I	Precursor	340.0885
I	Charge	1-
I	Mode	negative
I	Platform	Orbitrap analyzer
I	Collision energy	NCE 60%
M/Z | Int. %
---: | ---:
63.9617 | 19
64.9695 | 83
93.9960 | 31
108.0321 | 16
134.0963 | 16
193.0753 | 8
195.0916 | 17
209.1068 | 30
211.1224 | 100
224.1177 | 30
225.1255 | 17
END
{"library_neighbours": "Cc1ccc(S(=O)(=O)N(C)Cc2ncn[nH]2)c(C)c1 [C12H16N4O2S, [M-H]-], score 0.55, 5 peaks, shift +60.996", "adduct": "[M+Cl]-", "formula": "C15H19N3O2S", "fragments": "211.1224 C14H15N2-; 134.0963 C9H12N-; 93.9960 CH4NO2S-; 64.9695 HO2S-; 63.9617 O2S-", "class": "Pyridinesulfonamides", "smiles": "c1ccc(Nc2ncccc2S(=O)(=O)NC)cc1C(C)C"}
